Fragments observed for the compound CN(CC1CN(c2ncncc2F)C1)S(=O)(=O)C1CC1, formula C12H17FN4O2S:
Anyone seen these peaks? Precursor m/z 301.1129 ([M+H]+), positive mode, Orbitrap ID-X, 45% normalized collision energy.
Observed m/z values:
301.1125:111[C12H18FN4O2S+] 166.0774:72[C8H9FN3+] 153.0695:183 152.0616:767[C7H7FN3+] 148.0425:294[C5H10NO2S+] 138.0461:124[C6H5FN3+] 127.0539:82 126.0461:999[C5H5FN3+] 105.0005:46[C3H5O2S+] 70.0651:45[C4H8N+] 44.0495:51[C2H6N+] 41.0387:59[C3H5+]
